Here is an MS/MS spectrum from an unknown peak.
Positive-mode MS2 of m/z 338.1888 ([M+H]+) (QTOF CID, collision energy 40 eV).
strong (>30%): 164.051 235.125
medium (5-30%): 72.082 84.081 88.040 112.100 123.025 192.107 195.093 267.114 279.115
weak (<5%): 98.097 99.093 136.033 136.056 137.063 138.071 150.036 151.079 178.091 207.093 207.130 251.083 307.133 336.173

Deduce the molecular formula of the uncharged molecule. C17H24FN3O3
Connectivity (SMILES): CCN1CCN(c2ccc(C(=O)N(C)CCC(=O)O)cc2F)CC1
Identified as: 3-{1-[4-(4-ethylpiperazin-1-yl)-3-fluorophenyl]-N-methylformamido}propanoic acid
